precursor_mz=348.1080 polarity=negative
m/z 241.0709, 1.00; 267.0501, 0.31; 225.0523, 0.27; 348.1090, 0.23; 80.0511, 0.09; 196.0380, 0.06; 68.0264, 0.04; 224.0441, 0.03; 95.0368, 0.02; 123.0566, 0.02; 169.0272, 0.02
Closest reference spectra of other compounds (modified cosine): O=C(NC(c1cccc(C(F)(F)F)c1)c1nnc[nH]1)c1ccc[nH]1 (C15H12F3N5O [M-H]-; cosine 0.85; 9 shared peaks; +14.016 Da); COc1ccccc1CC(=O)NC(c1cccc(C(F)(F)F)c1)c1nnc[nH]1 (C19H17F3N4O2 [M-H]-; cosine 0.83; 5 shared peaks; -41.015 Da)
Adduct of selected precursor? [M-H]-
Formula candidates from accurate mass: C16H14F3N5O (+0.7 ppm), C12H25ClFNO5S (+7.7 ppm), C18H17F2NO4 (+7.8 ppm), C15H24FNO3S2 (-8.3 ppm); 81 CHNOPSFCl formulas within 10 ppm
Which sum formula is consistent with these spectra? C16H14F3N5O
Elemental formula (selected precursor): C16H13F3N5O-
Peak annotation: 267.0501 C11H6F3N4O-; 241.0709 C10H8F3N4-; 80.0511 C5H6N-
Elucidated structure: Cc1[nH]ccc1C(=O)NC(c1cccc(C(F)(F)F)c1)c1nnc[nH]1
Instrument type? Bruker timsTOF Pro 2
Collision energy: 20/40/60 eV combined
Collision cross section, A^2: 183.3
